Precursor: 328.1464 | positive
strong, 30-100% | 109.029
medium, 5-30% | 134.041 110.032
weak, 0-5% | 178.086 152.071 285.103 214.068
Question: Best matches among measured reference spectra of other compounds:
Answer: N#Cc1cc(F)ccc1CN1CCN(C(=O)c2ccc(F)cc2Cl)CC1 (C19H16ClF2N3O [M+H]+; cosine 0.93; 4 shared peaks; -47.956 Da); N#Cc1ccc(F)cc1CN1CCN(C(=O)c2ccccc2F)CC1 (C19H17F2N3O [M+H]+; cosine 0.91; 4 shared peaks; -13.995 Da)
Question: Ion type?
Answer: [M+H]+
Question: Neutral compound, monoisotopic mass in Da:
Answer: 327.1383
Question: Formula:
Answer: C18H18FN3O2
Question: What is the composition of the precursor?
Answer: C18H19FN3O2+
Question: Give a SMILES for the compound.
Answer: Cc1ccc(C(=O)N2CCN(Cc3cc(C#N)ccc3F)CC2)o1
Question: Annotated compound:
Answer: 4-fluoro-3-{[4-(5-methylfuran-2-carbonyl)piperazin-1-yl]methyl}benzonitrile
Question: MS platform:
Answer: Bruker timsTOF Pro 2
Question: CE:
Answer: 40 eV
Question: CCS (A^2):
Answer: 184.6
